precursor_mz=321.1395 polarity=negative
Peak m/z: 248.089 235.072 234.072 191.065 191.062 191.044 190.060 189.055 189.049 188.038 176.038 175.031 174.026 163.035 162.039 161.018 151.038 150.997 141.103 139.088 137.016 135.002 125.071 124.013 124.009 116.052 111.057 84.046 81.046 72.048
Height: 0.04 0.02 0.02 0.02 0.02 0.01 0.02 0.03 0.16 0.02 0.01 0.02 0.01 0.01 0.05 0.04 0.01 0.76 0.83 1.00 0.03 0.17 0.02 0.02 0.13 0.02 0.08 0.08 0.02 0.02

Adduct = [M-H]-
Formula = C15H22N4O2S
Smiles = CCSc1ccc(NC(=O)N2CCCC(NC(C)=O)C2)cn1
Instrument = Bruker timsTOF Pro 2
Collision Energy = 60 eV
Ccs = 180.8
